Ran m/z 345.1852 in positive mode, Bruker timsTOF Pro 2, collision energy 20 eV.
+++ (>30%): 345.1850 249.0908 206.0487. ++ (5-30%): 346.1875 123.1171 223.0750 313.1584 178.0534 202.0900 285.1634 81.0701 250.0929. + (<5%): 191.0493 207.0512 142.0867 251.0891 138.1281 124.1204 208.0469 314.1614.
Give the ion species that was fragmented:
[M+H]+
What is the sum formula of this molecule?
C16H28N2O4S
Detected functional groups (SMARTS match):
ester, methoxy, sulfonamide, piperidine, pyrrolidine
Give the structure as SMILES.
COC(=O)C1CCN(S(=O)(=O)N2C(C)CC3CCCCC32)CC1
Name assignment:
methyl 1-[(2-methyl-octahydro-1H-indol-1-yl)sulfonyl]piperidine-4-carboxylate
